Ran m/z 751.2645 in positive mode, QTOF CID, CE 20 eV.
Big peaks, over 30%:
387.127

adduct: [2M+Na]+
formula: C17H21FN4O2S
